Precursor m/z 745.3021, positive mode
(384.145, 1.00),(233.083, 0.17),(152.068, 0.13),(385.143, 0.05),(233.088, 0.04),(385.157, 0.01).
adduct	[2M+Na]+
formula	C19H24ClN3O2
precursor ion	C38H48Cl2N6NaO4+
smiles	Cc1nn(Cc2ccccc2Cl)c(C)c1CN(C)C(=O)C1CCCO1
instrument	Bruker timsTOF Pro 2
collision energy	60 eV
ccs	270.6
